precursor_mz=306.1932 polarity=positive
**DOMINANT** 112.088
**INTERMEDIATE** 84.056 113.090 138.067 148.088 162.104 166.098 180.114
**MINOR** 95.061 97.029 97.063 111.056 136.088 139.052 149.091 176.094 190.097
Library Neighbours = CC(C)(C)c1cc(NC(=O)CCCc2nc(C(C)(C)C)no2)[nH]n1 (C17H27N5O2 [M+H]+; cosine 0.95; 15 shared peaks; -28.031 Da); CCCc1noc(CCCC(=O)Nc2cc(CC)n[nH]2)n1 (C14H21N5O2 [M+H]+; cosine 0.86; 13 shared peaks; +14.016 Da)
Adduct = [M+H]+
Candidate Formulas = C15H23N5O2 (+2.5 ppm), C14H28ClN3O2 (-3.5 ppm), C15H31NOS2 (+4.0 ppm), C14H27NO6 (+6.8 ppm); 10 CHNOPSFCl formulas within 10 ppm
Formula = C15H23N5O2
Fragments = 180.114 C9H14N3O+, 166.098 C8H12N3O+, 162.104 C9H12N3+, 148.088 C8H10N3+, 138.067 C6H8N3O+, 112.088 C5H10N3+, 111.056 C5H7N2O+, 84.056 C3H6N3+
Rdbe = 7
Smiles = CCc1cc(NC(=O)CCCc2nc(C(C)(C)C)no2)[nH]n1
Instrument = Bruker timsTOF Pro 2
Collision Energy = 40 eV
Ccs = 177.0
